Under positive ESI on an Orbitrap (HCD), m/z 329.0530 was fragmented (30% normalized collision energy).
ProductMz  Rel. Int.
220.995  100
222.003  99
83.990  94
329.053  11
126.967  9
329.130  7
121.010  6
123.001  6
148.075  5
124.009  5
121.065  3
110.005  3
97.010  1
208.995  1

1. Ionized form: [M+H]+
2. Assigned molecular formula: C15H12N4OS2
3. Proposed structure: Cc1ccc(OCc2nnc3sc(-c4cccs4)nn23)cc1
